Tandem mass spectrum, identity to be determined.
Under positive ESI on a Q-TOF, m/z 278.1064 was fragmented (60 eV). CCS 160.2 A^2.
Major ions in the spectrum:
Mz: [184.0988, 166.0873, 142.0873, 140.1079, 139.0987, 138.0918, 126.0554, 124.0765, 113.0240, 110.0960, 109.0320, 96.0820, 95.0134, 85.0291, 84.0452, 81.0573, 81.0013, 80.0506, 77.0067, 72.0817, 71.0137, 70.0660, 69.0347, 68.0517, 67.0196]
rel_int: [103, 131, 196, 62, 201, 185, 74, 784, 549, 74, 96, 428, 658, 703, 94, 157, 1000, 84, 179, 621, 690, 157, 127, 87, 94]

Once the [M+H]+ adduct is accounted for, M = 278.1064 - 1.0073 = 277.0991 Da.
Of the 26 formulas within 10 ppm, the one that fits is C11H19NO5S (+2.6 ppm, RDBE 3).
Main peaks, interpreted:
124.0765 C7H10NO+, loss of C4H10O4S
95.0134 C5H3O2+, loss of C6H17NO3S
85.0291 C4H5O2+, loss of C7H15NO3S
81.0013 CH5O2S+, loss of C10H15NO3
71.0137 C3H3O2+, loss of C8H17NO3S
Pieces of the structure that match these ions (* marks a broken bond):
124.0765 *C1CC1C(=O)N(C)C(*)C
95.0134 *C(=O)C1CC1C(*)=O
85.0291 *C1CC1C(=O)O
71.0137 *CC(*)C(=O)O
The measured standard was 2-{[1-(ethanesulfonyl)propan-2-yl](methyl)carbamoyl}cyclopropane-1-carboxylic acid (C11H19NO5S), SMILES CCS(=O)(=O)CC(C)N(C)C(=O)C1CC1C(=O)O.
Why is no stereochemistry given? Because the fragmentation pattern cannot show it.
